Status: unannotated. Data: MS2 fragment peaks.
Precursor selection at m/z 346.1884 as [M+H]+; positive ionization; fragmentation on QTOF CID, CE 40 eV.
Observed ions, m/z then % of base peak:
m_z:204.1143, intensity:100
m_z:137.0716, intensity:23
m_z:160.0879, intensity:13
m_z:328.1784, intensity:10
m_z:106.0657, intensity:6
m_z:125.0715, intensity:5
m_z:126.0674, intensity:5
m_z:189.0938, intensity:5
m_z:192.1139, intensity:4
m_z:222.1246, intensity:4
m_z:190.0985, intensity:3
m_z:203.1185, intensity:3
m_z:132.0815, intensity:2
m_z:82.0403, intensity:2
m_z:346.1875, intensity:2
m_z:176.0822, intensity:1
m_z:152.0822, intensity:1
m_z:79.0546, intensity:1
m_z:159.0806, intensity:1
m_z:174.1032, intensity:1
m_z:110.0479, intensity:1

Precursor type [M+H]+; M(neutral) = 346.1884 - 1.0073 = 345.1811 Da.
Accurate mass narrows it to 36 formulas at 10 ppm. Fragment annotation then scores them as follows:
C17H23N5O3 +3.0 ppm, 100%
C11H24N9O2P +6.0 ppm, 100%
C12H21F2N9O -7.5 ppm, 100%
Result: C17H23N5O3 (+3.0 ppm, RDBE 9). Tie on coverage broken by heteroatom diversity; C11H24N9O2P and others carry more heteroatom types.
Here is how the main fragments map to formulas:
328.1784 C17H22N5O2+, loss of water (H2O)
222.1246 C11H16N3O2+, loss of C6H8N2O
204.1143 C11H14N3O+, loss of C6H10N2O2
192.1139 C10H14N3O+, loss of C7H10N2O2
160.0879 C9H10N3+, loss of C8H14N2O3
137.0716 C7H9N2O+, loss of C10H15N3O2
126.0674 C5H8N3O+, loss of C12H16N2O2
125.0715 C6H9N2O+, loss of C11H15N3O2
Fragment-to-structure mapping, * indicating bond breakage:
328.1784 *C1CC(c2nnc3n2CCOC3)CC1CNc1ncccc1OC
222.1246 *CC1CC(c2nnc3n2CCOC3)CC1O
204.1143 *CC1CC(c2nnc3n2CCOC3)CC1*
192.1139 *C1CC(c2nnc3n2CCOC3)CC1*
Record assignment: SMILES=COc1cccnc1NCC1CC(c2nnc3n2CCOC3)CC1O; formula=C17H23N5O3
